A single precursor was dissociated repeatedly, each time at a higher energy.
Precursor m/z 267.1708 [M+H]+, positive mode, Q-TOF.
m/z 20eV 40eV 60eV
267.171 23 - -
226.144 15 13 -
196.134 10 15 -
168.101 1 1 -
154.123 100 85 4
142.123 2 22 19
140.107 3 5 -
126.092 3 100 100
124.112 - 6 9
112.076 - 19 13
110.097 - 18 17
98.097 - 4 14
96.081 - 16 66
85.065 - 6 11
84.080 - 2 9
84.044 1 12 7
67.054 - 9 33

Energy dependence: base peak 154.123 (C9H16NO+) at low CE -> 126.092 (C7H12NO+) at high CE.
1. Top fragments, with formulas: 196.134 C11H18NO2+; 154.123 C9H16NO+; 142.123 C8H16NO+; 126.092 C7H12NO+; 112.076 C6H10NO+; 110.097 C7H12N+; 98.097 C6H12N+; 96.081 C6H10N+
2. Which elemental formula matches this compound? C14H22N2O3
3. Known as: 1-{3-[(5aR,8aR)-octahydro-2H-cyclopenta[b][1,4]oxazepine-5-carbonyl]azetidin-1-yl}ethan-1-one
4. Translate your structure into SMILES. CC(=O)N1CC(C(=O)N2CCCOC3CCCC32)C1
